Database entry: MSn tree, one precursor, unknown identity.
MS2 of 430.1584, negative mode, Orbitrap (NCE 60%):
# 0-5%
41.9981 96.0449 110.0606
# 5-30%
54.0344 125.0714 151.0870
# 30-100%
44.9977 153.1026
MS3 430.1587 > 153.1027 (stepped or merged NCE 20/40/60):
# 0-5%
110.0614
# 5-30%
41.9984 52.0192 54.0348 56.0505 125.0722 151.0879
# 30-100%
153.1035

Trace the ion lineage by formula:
C19H23F3N3O5- -(C11H10F3NO4)-> C8H13N2O-
adduct: [M+HCOO]-
formula: C18H22F3N3O3
smiles: O=C(NC1CC1)C1CCCN1C(=O)NCCc1ccc(OC(F)(F)F)cc1
